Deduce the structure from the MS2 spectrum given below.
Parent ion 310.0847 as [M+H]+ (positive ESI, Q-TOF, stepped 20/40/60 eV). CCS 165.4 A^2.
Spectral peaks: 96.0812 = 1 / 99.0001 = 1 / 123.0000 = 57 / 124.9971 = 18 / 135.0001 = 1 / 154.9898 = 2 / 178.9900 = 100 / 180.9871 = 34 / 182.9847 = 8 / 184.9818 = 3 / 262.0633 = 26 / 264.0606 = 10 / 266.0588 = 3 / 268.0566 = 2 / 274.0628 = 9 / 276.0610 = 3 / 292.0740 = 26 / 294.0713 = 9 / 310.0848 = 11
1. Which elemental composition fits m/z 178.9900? C9H4ClO2+
2. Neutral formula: C15H16ClNO4
3. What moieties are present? amide; alcohol; benzene ring; piperidine; furan; aryl chloride
4. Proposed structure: O=C(c1oc2ccccc2c1Cl)N1CCCC(O)(CO)C1
